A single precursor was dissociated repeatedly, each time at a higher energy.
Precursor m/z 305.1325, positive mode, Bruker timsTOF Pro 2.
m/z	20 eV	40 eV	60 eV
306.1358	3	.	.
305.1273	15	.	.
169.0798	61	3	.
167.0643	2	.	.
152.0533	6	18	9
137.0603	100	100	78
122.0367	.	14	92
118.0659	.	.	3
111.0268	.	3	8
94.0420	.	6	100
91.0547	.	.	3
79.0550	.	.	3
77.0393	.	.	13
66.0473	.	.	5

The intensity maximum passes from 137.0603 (C8H9O2+) at low energy to 94.0420 (C6H6O+) at high energy.
- So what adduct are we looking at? [M+H]+
- Which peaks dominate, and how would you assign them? 169.0798 C8H13N2S+, 152.0533 C8H10NS+, 137.0603 C8H9O2+, 122.0367 C7H6O2+, 94.0420 C6H6O+, 77.0393 C6H5+
- Based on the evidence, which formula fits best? C16H20N2O2S
- Which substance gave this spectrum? 2-methoxy-4-{[2-(2-methyl-1,3-thiazol-4-yl)pyrrolidin-1-yl]methyl}phenol
- Molecular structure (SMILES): COc1cc(CN2CCCC2c2csc(C)n2)ccc1O
